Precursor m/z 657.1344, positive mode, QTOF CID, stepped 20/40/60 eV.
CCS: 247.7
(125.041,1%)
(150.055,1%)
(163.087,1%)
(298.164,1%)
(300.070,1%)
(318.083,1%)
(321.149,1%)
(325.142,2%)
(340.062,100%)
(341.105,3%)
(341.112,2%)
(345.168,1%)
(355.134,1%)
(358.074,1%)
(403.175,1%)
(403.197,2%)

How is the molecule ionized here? [2M+Na]+. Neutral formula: C16H15NO4S. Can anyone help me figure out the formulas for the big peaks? 340.062 C16H15NNaO4S+. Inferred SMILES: O(C)c1cc(NC(=O)C2CC2c2ccsc2)ccc1C(=O)O.
